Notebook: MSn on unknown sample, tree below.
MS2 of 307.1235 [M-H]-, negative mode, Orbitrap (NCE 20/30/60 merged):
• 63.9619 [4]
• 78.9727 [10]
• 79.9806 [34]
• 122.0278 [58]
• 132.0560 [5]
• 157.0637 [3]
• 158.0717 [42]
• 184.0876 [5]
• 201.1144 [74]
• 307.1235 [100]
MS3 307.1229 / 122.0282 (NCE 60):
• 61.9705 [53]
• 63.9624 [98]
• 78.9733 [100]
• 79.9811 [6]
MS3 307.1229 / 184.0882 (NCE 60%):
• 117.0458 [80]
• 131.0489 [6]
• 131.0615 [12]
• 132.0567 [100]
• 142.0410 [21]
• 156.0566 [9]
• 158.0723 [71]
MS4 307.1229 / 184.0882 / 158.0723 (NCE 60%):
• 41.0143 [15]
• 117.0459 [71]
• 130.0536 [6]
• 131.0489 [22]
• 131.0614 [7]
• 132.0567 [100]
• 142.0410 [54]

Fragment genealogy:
C14H19N4O2S-, minus C11H11N3 gives C3H8NO2S-
C14H19N4O2S-, minus C3H9NO2S gives C11H10N3-, minus C2H2 gives C9H8N3-
1. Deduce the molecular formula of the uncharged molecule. C14H20N4O2S
2. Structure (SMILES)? O=S(=O)(CCC)N1CCN(c2nc3ccccc3[nH]2)CC1
